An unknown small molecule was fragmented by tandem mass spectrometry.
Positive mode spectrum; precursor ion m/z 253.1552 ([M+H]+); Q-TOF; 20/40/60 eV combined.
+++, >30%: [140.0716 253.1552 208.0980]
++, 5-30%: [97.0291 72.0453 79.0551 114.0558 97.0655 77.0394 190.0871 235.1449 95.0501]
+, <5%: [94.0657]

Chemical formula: C13H20N2O3
Identify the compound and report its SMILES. CN(C)C(=O)C1(C(=O)NC2CC3CCC2O3)CC1
